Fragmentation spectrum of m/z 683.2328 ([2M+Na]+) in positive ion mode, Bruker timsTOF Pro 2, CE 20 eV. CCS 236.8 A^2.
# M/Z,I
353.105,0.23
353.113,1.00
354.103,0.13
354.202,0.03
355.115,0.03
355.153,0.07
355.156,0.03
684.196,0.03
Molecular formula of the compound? C15H20F2N2O2S
